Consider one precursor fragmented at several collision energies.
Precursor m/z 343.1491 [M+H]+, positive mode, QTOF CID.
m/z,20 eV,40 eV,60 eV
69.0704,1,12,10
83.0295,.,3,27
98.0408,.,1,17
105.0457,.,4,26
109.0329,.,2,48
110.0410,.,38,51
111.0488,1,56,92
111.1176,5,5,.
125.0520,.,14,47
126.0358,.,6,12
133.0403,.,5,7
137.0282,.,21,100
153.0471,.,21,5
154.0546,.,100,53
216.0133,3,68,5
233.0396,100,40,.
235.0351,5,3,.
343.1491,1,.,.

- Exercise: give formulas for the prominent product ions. 216.0133 C8H7FNO3S+, 125.0520 C6H6FN2+, 110.0410 C6H5FN+, 69.0704 C5H9+
- What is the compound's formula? C16H23FN2O3S
- Structure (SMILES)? CC1(NC(=O)c2ccc(F)c(NS(C)(=O)=O)c2)CCCCCC1
